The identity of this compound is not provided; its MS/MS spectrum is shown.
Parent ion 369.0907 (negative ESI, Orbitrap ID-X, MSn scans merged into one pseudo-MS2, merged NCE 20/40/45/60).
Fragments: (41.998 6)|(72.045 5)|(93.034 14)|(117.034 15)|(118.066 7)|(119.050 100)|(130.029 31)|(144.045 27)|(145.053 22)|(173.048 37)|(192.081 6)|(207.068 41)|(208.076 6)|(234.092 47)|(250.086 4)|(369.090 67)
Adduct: [M-H]-
Formula: C19H18N2O4S
Smiles: CCC(=O)NS(=O)(=O)c1ccc(-c2c(-c3ccccc3)noc2C)cc1
Name: Parecoxib
